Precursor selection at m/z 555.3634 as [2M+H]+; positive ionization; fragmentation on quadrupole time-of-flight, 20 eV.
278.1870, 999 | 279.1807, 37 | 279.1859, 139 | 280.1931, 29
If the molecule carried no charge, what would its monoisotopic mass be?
277.1790
Which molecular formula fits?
C15H23N3O2
Calculated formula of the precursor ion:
C30H47N6O4+
Fragment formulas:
278.1870 C15H24N3O2+
